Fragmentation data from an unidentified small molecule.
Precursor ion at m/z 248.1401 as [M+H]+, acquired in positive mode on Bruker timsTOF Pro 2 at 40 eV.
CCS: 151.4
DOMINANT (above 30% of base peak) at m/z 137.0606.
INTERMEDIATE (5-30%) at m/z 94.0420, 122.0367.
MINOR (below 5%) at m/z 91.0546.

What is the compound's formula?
C13H17N3O2
Which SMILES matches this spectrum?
COc1ccc(CNCCn2ccnc2)cc1O
State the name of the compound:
5-({[2-(1H-imidazol-1-yl)ethyl]amino}methyl)-2-methoxyphenol
